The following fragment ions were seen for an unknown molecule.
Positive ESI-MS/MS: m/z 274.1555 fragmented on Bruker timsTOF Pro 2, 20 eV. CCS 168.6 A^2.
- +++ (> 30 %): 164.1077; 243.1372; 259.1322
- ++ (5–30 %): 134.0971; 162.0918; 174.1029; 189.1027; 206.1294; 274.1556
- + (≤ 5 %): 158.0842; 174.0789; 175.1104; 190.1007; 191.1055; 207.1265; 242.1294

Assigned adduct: [M+H]+. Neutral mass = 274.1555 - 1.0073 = 273.1482 Da.
Accurate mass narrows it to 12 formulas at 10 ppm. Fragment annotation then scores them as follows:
C7H21ClFN7O +0.8 ppm, 75%
C15H19N3O2 +1.8 ppm, 97%
C10H20ClN7 +5.0 ppm, 43%
Chosen: C15H19N3O2. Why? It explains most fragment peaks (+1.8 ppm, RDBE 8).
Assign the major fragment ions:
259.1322 C14H17N3O2+, loss of a methyl radical (CH3)
243.1372 C14H17N3O+, loss of CH3O
242.1294 C14H16N3O+, loss of methanol (CH4O)
206.1294 C11H16N3O+, loss of C4H4O
174.1029 C10H12N3+, loss of C5H8O2
164.1077 C10H14NO+, loss of C5H6N2O
162.0918 C10H12NO+, loss of C5H8N2O
134.0971 C9H12N+, loss of C6H8N2O2
Which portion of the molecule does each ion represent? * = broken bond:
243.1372 *c1c(C)ccc(NCc2noc(C3CC3)n2)c1C
242.1294 *c1c(C)ccc(NCc2noc(C3CC3)n2)c1C
164.1077 *CNc1ccc(C)c(OC)c1C
162.0918 *CNc1ccc(C)c(OC)c1C
Assigned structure COc1c(C)ccc(NCc2noc(C3CC3)n2)c1C; molecular formula C15H19N3O2.
